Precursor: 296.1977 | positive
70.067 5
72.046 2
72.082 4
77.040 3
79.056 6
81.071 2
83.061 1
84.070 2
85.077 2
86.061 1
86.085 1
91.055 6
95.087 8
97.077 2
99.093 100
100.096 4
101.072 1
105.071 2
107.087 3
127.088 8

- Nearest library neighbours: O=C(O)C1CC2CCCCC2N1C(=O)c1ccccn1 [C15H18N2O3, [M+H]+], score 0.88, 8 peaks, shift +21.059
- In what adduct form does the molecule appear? [M+H]+
- Neutral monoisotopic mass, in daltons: 295.1896
- Formulas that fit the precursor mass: C12H26FN3O4 (-1.1 ppm), C15H25N3O3 (+2.8 ppm), C13H22FN7 (-5.6 ppm); 14 CHNOPSFCl formulas within 10 ppm
- Molecular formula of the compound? C15H25N3O3
- Major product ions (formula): 127.088 C6H11N2O+; 99.093 C5H11N2+; 95.087 C7H11+; 91.055 C7H7+; 79.056 C6H7+; 77.040 C6H5+; 72.082 C4H10N+; 70.067 C4H8N+
- Assigned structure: CN1CCN(CC(=O)NCC23CCCC2OCC3)CC1=O
- Identify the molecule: rac-N-{[(3aR,6aR)-hexahydro-2H-cyclopenta[b]furan-3a-yl]methyl}-2-(4-methyl-3-oxopiperazin-1-yl)acetamide
- Instrument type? Bruker timsTOF Pro 2
- Collision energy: 60 eV
- Collision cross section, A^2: 164.5
